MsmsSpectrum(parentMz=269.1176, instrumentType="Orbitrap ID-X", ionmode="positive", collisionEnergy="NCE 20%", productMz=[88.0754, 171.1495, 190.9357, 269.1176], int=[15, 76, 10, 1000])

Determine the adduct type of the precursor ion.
[M+H]+
Formula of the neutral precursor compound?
C9H20N2O5S
Groups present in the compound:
alcohol, tertiary amine, sulfonic acid, piperazine
Structure, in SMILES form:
O=S(=O)(O)CC(O)CN1CCN(CCO)CC1
Can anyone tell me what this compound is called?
HEPPSO
